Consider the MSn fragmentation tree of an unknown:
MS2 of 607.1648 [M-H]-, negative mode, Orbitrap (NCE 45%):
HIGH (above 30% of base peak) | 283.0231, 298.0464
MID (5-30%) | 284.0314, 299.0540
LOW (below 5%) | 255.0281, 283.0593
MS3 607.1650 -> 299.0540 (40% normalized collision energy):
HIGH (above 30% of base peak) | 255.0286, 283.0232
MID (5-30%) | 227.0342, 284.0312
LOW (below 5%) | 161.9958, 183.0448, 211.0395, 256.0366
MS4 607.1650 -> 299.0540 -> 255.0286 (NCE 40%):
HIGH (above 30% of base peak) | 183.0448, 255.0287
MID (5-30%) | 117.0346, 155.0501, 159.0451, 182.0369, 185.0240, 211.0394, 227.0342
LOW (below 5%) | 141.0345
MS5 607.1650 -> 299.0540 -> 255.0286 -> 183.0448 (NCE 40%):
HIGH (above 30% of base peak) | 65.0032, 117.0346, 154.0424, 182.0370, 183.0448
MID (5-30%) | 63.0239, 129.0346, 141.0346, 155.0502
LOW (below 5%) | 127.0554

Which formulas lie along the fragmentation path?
C28H31O15- -(C12H20O9)-> C16H11O6- -(C2H4O)-> C14H7O5-
- Formula: C28H32O15
- Top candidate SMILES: COc1ccc(-c2oc3cc(OC4OC(C)C(O)C(O)C4O)cc(O)c3c(=O)c2OC2OC(CO)C(O)C(O)C2O)cc1
- Has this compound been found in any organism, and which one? Asplenium bulbiferum
